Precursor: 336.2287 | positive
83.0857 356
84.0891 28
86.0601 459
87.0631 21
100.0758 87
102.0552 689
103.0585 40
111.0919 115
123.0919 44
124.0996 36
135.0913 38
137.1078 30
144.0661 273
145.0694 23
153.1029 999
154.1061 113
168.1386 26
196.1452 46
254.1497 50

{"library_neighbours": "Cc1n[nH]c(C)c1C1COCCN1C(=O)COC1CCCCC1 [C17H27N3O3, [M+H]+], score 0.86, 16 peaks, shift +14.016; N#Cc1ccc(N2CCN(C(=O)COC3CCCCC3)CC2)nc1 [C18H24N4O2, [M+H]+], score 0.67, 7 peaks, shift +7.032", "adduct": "[M+H]+", "candidate_formulas": "C18H29N3O3 (+1.6 ppm), C16H31F2N3S (+2.2 ppm), C18H29F4N (-6.5 ppm), C18H32ClF2N (+6.8 ppm), C15H33N3O3S (-8.5 ppm); 16 CHNOPSFCl formulas within 10 ppm", "formula": "C18H29N3O3", "fragments": "153.1029 C8H13N2O+, 102.0552 C4H8NO2+, 86.0601 C4H8NO+", "diagnostic_ions": "100.0758 = methylene-morpholinium", "smiles": "C1(c2c(C)nn(C)c2C)COCCN1C(=O)COC1CCCCC1", "instrument": "Bruker timsTOF Pro 2", "collision_energy": "40 eV", "ccs": "184.9"}
